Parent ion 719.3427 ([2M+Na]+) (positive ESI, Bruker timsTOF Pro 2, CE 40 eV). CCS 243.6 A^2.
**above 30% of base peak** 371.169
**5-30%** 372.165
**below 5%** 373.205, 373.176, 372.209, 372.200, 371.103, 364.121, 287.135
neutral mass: 348.1773
formula: C15H23F3N4O2
